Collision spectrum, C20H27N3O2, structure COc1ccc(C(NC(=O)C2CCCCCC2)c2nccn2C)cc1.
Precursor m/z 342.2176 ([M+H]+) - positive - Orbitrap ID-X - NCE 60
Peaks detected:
mz_array: [55.0539, 157.0759, 158.0837, 160.0760, 170.0839, 185.0711, 186.0790, 201.1025]
intensity_array: [10, 19, 43, 10, 92, 8, 100, 93]
